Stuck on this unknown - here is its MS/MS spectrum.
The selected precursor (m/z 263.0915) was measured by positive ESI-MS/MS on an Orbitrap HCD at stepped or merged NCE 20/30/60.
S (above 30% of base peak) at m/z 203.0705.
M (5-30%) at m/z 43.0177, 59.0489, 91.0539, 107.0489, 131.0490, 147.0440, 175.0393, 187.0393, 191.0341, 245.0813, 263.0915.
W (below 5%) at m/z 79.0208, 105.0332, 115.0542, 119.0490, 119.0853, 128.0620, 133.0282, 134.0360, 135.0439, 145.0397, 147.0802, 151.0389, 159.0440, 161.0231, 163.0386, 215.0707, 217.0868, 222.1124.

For [M+H]+ the neutral molecule weighs 263.0915 - 1.0073 = 262.0842.
Candidates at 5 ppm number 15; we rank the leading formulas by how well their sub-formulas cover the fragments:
C14H14O5 +0.4 ppm, 98%
C8H15N4O4P +4.3 ppm, 92%
C7H14N6O3S -2.2 ppm, 89%
C12H16F2O2S +1.2 ppm, 88%
C6H16ClFN4O4 -0.7 ppm, 80%
Evidence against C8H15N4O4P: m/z 245.0813 is matched only by C14H13O4+ from C14H14O5.
Result: C14H14O5 explains the most MS/MS signal at +0.4 ppm, RDBE 8.
Assigned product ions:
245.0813 C14H13O4+, loss of water (H2O)
203.0705 C12H11O3+, loss of C2H4O2
187.0393 C11H7O3+, loss of C3H8O2
175.0393 C10H7O3+, loss of C4H8O2
147.0440 C9H7O2+, loss of C5H8O3
91.0539 C7H7+, loss of C7H8O5; benzyl/tropylium
59.0489 C3H7O+, loss of C11H8O4
Substructure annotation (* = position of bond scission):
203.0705 *c1c(OC(*)(C)C)ccc2ccc(=O)oc12
175.0393 *c1ccc2ccc(=O)oc2c1C(*)O
147.0440 *c1ccc2ccc(=O)oc2c1*
59.0489 *OC(*)(C)C
Which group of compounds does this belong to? Phenylpropanoids and polyketides > Coumarins and derivatives > Pyranocoumarins
The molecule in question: Khellactone (C14H14O5), SMILES CC1(C)Oc2ccc3ccc(=O)oc3c2C(O)C1O.
